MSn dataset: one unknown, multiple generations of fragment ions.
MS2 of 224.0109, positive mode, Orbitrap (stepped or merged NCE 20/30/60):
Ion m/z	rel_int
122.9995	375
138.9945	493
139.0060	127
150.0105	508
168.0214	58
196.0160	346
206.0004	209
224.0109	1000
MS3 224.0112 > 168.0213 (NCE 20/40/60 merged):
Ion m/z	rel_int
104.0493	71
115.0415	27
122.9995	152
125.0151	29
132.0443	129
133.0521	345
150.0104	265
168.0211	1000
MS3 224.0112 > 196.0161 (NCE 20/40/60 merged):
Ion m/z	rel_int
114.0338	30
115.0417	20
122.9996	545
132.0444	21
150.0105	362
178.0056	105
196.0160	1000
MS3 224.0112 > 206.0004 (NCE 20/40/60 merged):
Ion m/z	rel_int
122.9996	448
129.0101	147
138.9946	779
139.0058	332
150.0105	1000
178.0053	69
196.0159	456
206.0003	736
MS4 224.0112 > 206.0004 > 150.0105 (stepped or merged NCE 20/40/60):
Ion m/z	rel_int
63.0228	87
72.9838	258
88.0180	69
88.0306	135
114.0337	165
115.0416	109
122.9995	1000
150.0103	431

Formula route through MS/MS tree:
C10H7ClNO3+ -(C2O2)-> C8H7ClNO+
C10H7ClNO3+ -(CO)-> C9H7ClNO2+
C10H7ClNO3+ -(H2O)-> C10H5ClNO2+ -(C2O2)-> C8H5ClN+
How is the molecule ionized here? [M+H]+
What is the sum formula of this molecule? C10H6ClNO3
Structure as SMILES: O=C(O)c1ncoc1-c1ccccc1Cl
